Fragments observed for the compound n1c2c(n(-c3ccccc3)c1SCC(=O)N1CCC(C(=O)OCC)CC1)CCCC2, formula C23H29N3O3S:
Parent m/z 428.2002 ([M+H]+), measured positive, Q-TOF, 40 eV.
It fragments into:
{"mz_values": [170.0968, 229.0798, 231.0793, 243.0955, 271.0905, 273.0880], "intensity_values": [8, 54, 4, 9, 100, 7], "ann": ["", "C13H13N2S+", "", "C14H15N2S+", "C15H15N2OS+", ""]}
Collision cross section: 208.8
